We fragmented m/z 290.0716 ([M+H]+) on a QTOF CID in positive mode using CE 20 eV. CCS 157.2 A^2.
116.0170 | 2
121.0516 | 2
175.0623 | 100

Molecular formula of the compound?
C12H11N5O2S
What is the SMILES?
Cc1csc(=O)n1CCc1nc(-c2cnccn2)no1
